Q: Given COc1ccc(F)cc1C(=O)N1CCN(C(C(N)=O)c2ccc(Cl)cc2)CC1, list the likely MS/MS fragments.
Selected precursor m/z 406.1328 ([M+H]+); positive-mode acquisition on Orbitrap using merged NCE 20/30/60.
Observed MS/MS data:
95.0491 -> I=0.044
97.0447 -> I=0.087 [C6H6F+]
110.0162 -> I=0.054
113.0152 -> I=0.078 [C6H6Cl+]
113.0396 -> I=0.066 [C6H6FO+]
123.0352 -> I=0.058
140.0261 -> I=0.487 [C7H7ClN+]
153.0345 -> I=1.000 [C8H6FO2+]
168.0211 -> I=0.302 [C8H7ClNO+]
239.1192 -> I=0.064 [C12H16FN2O2+]
361.1111 -> I=0.106 [C19H19ClFN2O2+]
406.1322 -> I=0.209 [C20H22ClFN3O3+]
